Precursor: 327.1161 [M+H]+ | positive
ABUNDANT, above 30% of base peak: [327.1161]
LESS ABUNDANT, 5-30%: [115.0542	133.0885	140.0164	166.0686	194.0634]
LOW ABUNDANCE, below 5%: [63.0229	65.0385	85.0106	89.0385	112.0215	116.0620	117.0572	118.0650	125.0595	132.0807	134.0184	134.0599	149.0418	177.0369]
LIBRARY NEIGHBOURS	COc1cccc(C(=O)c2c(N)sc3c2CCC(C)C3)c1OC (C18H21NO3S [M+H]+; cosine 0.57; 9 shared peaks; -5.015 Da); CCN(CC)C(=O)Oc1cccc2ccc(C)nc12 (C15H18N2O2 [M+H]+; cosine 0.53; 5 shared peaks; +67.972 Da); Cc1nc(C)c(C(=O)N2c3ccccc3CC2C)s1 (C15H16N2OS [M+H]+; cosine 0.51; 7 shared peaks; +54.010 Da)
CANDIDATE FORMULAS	C18H18N2O2S (-0.2 ppm), C17H20ClFO3 (+1.0 ppm), C8H16F2N8O2S (+1.0 ppm), C15H16F2N2O4 (+3.1 ppm), C13H18F4N2OS (+3.8 ppm); 31 CHNOPSFCl formulas within 5 ppm
FORMULA	C18H18N2O2S
PRECURSOR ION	C18H19N2O2S+
FRAGMENTS	125.0595 C7H9O2+; 89.0385 C7H5+
SMILES	COc1cccc(Oc2ncnc3sc4c(c23)CCCCC4)c1
INSTRUMENT	Orbitrap ID-X, MSn scans merged into one pseudo-MS2
COLLISION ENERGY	NCE 20/40/60 merged
